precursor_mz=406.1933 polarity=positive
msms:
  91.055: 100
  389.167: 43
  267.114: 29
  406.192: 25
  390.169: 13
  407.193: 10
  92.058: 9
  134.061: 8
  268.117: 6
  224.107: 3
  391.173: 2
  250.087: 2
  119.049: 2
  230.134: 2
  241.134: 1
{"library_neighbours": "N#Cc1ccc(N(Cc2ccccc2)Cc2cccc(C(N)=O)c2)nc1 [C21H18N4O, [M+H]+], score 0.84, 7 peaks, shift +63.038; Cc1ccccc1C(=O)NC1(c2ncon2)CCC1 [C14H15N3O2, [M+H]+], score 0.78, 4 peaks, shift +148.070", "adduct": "[M+H]+", "formula": "C24H24FN3O2", "smiles": "NC(=O)c1cccc(CN(Cc2ccccc2)C(=O)NCCc2ccc(F)cc2)c1", "instrument": "Bruker timsTOF Pro 2", "collision_energy": "20 eV", "ccs": "190.0"}
